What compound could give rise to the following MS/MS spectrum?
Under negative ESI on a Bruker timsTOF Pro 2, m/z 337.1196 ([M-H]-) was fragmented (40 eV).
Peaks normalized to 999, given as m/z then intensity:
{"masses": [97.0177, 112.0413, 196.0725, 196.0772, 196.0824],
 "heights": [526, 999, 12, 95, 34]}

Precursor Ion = C19H17N2O4-
Formula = C19H18N2O4
Groups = amide, phenol, methoxy, benzene ring
Smiles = COCc1cc(C(=O)NCc2ccc(-c3ccc(O)cc3)cc2)no1
